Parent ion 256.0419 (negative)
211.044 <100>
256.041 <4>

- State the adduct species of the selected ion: [M-H]-
- Formulas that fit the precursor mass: C14H8FNO3 (+1.4 ppm), C9H8F5NO2 (+6.4 ppm), C9H17ClFNS2 (+6.5 ppm), C7H5F2N7O2 (+7.4 ppm), C12H5F2N5 (-8.3 ppm); 30 CHNOPSFCl formulas within 10 ppm
- Candidate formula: C14H8FNO3
- Any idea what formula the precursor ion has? C14H7FNO3-
- Inferred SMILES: O=C(O)c1ccc2noc(-c3ccc(F)cc3)c2c1
- Instrument: Bruker timsTOF Pro 2
- Which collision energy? 20 eV
- Collision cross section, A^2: 218.4
